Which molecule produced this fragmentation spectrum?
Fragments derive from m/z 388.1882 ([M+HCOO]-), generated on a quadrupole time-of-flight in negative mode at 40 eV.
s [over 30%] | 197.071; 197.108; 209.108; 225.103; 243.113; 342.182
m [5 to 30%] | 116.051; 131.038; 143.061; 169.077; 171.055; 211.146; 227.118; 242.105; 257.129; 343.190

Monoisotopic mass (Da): 343.1896. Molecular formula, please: C19H25N3O3. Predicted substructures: amide, alcohol, methoxy, tertiary amine, nitrile, benzene ring, piperidine. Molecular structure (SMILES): c1cc(C#N)cc(CN2CCC(C(O)C(=O)NC3CC3)CC2)c1OC.
